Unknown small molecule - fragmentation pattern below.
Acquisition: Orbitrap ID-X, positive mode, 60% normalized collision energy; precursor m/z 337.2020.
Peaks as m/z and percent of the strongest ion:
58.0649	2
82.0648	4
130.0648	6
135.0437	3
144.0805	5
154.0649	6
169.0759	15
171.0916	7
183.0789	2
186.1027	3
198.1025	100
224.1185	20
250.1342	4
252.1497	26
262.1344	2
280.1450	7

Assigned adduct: [M+H]+. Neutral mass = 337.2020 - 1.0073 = 336.1947 Da.
A 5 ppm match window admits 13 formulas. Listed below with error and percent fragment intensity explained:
C10H22F2N10O +0.3 ppm, 93%
C20H24N4O -0.9 ppm, 99%
C12H28N6O3S +1.1 ppm, 28%
C15H24F4N4 +3.0 ppm, 19%
C13H21FN10 +3.7 ppm, 95%
The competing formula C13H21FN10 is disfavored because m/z 280.1450, explained by C20H24N4O as C17H18N3O+, is not a subformula ion of it.
Record: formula C20H24N4O; mass accuracy -0.9 ppm; RDBE 11; chosen by fragment support.
Breaking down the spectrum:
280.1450 C17H18N3O+, loss of C3H7N
252.1497 C16H18N3+, loss of C4H7NO
224.1185 C14H14N3+, loss of C6H11NO
198.1025 C12H12N3+, loss of C8H13NO
171.0916 C11H11N2+, loss of C9H14N2O
169.0759 C11H9N2+, loss of C9H16N2O
154.0649 C11H8N+, loss of C9H17N3O
Product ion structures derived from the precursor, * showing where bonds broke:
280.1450 *C(=O)C1CCN(c2ccc(-c3ccccc3C)nn2)CC1
252.1497 *C1CCN(c2ccc(-c3ccccc3C)nn2)CC1
171.0916 *c1ccc(-c2ccccc2C)nn1
169.0759 *c1ccc(-c2ccccc2C)nn1
Conclusion: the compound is Cc1ccccc1-c1ccc(N2CCC(C(=O)NC3CC3)CC2)nn1, formula C20H24N4O.
